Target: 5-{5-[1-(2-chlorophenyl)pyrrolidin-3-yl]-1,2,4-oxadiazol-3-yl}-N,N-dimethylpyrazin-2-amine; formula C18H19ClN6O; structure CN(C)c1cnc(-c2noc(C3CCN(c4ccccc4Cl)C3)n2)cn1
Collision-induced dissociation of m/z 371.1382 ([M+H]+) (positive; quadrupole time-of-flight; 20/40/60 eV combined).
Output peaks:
low abundance (≤ 5 %): 130.0658,139.0104,143.0738,144.0813,190.0424 | less abundant (5–30 %): 95.0612,111.0004,140.0269,178.0427,206.0377,371.1386 | abundant (> 30 %): 138.0113,164.0938,180.0582,208.0533
CCS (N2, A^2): 188.3
